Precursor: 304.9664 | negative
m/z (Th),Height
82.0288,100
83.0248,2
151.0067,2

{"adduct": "[M-H]-", "candidate_formulas": "C7H3F5N2O4S (+1.0 ppm), C10ClF5N4 (+1.7 ppm), C9H8Cl2N4O2S (-2.7 ppm), C12H12Cl2OS2 (+9.9 ppm); 71 CHNOPSFCl formulas within 10 ppm", "formula": "C9H8Cl2N4O2S", "smiles": "c1(NS(=O)(=O)Cc2ccc(Cl)cc2Cl)nnc[nH]1", "instrument": "Bruker timsTOF Pro 2", "collision_energy": "60 eV", "ccs": "157.3"}
